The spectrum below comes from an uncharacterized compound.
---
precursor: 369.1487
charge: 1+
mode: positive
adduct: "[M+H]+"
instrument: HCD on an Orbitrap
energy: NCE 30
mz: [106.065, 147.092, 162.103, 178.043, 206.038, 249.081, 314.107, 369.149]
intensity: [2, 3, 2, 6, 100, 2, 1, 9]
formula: C18H20N6OS
smiles: Cc1nc(-c2cnn(C)c2)sc1C(=O)N1CCNCC1c1cccnc1
